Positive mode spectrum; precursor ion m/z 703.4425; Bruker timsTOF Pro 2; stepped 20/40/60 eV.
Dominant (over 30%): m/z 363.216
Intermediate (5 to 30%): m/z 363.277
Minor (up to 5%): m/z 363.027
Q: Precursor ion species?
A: [2M+Na]+
Q: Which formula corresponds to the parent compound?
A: C20H28N4O
